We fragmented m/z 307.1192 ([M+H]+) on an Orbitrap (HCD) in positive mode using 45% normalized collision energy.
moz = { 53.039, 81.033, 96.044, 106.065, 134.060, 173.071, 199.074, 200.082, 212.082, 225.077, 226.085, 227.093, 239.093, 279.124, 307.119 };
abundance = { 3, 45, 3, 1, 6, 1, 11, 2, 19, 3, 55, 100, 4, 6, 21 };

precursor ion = C17H15N4O2+
fragments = 279.124 C16H15N4O+, 239.093 C13H11N4O+, 227.093 C12H11N4O+, 225.077 C12H9N4O+, 212.082 C12H10N3O+, 96.044 C5H6NO+, 81.033 C5H5O+, 53.039 C4H5+
neutral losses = CO (carbon monoxide) to 279.124
formula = C17H14N4O2
rdbe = 13
groups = phenol; benzene ring; furan; imidazole
smiles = Oc1ccc(-c2cnc3ccc(NCc4ccco4)nn23)cc1
name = IRAK inhibitor 2
